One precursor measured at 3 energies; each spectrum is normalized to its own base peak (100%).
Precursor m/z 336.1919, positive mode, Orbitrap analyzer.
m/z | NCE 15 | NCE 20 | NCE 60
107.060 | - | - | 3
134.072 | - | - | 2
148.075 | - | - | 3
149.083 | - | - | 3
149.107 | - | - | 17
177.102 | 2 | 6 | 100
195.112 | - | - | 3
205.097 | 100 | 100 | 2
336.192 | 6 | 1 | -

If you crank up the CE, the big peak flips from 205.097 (C11H13N2O2+) to 177.102 (C10H13N2O+).
1. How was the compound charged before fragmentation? [M+H]+
2. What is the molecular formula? C17H25N3O4
3. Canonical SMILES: C1CCc2cc(=O)n(CC(=O)NC(CC(C)C)C(=O)O)nc2CC1
4. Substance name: 4-Methyl-2-(2-(3-oxo-2H,3H,5H,6H,7H,8H,9H-cyclohepta(C)pyridazin-2-YL)acetamido)pentanoic acid
